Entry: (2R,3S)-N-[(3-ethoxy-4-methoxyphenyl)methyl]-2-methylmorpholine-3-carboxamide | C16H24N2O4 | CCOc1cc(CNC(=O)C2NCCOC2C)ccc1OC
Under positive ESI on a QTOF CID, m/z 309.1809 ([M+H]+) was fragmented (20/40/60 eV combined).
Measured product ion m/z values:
> 30 %: 137.0609	165.0928
5–30 %: 94.0421	122.0373
≤ 5 %: 100.0766
